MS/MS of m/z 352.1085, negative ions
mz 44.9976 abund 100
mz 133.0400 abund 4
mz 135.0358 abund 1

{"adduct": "[M+HCOO]-", "neutral_mass": "307.1103", "candidate_formulas": "C13H17N5O2S (0.0 ppm), C8H20F2N3O5P (-1.8 ppm), C21H13N3 (-2.1 ppm); 20 CHNOPSFCl formulas within 5 ppm", "formula": "C13H17N5O2S", "smiles": "O=S(C)(=O)N(C)C1CCN(c2ncnc3ncccc23)C1", "instrument": "Orbitrap ID-X", "collision_energy": "NCE 20%"}
